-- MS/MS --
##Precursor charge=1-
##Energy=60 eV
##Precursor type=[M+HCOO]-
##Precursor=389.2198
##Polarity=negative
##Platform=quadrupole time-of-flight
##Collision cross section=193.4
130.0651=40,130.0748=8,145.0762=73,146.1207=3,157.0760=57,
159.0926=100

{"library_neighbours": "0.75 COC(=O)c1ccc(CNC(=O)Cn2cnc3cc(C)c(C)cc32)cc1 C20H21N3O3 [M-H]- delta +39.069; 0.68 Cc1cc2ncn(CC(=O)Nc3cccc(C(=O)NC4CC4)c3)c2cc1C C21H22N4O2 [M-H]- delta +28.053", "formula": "C19H28N4O2", "fragments": "159.0926 C10H11N2-, 157.0760 C10H9N2-, 145.0762 C9H9N2-, 130.0651 C9H8N-", "smiles": "Cc1cc2ncn(CC(=O)NCC(C)(C)N3CCOCC3)c2cc1C"}
